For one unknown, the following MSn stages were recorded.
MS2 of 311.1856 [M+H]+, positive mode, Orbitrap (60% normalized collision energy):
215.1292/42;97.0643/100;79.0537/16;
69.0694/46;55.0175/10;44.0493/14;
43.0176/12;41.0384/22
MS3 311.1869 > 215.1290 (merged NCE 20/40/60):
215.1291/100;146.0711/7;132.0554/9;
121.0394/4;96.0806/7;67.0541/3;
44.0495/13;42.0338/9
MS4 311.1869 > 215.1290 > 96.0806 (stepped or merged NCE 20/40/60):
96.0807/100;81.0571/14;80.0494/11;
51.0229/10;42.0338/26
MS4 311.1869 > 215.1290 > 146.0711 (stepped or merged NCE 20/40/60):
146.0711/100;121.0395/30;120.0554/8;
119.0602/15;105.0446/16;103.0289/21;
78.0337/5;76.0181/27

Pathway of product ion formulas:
C18H23N4O+ -(C6H8O)-> C12H15N4+ -(C6H5N3)-> C6H10N+
C18H23N4O+ -(C6H8O)-> C12H15N4+ -(C4H7N)-> C8H8N3+
1. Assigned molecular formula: C18H22N4O
2. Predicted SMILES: CC1(C)CC1C(=O)N1CC2CN(c3ccc(C#N)cn3)CC2C1
